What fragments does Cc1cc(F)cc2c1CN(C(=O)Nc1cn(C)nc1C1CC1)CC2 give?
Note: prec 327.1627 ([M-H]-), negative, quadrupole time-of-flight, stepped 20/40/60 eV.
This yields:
(95.0256 5); (121.0641 6); (134.0406 2) <C8H5FN->; (135.0615 3) <C9H8F->; (136.0877 17) <C7H10N3->; (148.0564 7) <C9H7FN->; (160.0567 3) <C10H7FN->; (162.0693 38); (164.0879 3) <C10H11FN->; (190.0671 24) <C11H9FNO->; (327.1628 100) <C18H20FN4O->
